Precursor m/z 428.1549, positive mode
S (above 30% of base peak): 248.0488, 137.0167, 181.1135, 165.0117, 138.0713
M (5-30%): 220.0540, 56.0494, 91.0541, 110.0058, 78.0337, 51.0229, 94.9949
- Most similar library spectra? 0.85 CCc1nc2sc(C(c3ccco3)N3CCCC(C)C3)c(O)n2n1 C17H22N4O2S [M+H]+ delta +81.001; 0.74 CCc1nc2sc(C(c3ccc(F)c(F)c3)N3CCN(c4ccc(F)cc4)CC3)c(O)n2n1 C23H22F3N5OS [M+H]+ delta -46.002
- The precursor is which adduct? [M+H]+
- Which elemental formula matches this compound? C21H22FN5O2S
- Propose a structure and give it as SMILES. CCc1nc2sc(C(c3ccco3)N3CCN(c4ccccc4F)CC3)c(O)n2n1
- Instrument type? Orbitrap ID-X, MSn scans merged into one pseudo-MS2
- Which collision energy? merged NCE 20/30/40/60
